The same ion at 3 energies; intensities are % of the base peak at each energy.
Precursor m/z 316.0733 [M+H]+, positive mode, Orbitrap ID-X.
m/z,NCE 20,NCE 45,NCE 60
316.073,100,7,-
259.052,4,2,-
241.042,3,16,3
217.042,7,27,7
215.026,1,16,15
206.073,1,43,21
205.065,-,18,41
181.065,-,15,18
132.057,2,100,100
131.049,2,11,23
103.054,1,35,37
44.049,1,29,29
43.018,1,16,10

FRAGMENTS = 241.042 C15H10ClO+; 217.042 C13H10ClO+; 215.026 C13H8ClO+; 205.065 C15H9O+; 181.065 C13H9O+; 131.049 C9H7O+; 103.054 C8H7+; 44.049 C2H6N+
FORMULA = C17H14ClNO3
SMILES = CN1CC(O)=C(c2ccccc2Oc2ccc(Cl)cc2)C1=O
